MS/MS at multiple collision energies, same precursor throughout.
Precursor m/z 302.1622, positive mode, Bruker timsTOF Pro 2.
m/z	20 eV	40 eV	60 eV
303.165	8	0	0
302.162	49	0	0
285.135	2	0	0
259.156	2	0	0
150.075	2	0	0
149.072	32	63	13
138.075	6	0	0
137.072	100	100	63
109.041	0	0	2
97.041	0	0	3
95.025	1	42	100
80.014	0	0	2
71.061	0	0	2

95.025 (C4H3N2O+) becomes the base peak at high energy, while 137.072 (C7H9N2O+) holds that role at low energy.
{"adduct": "[M+H]+", "fragments": "149.072 C8H9N2O+; 137.072 C7H9N2O+; 95.025 C4H3N2O+", "formula": "C15H19N5O2", "smiles": "O=C(NCc1cc2n(n1)CCCO2)c1cnn(C2CCC2)c1"}
